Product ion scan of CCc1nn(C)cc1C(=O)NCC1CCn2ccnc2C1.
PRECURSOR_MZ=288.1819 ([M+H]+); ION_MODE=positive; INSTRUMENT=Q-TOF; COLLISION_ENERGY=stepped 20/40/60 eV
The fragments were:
**High [above 30% of base peak]** 137.072 [C7H9N2O+], 288.183 [C15H22N5O+]
**Mid [5-30%]** 109.077 [C6H9N2+], 121.077 [C7H9N2+], 135.093 [C8H11N2+]
**Low [below 5%]** 81.045 [C4H5N2+], 82.029 [C4H4NO+], 92.050 [C6H6N+], 119.061 [C7H7N2+], 120.068 [C7H8N2+], 122.048, 178.098 [C9H12N3O+], 270.172 [C15H20N5+]
Collision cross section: 170.4
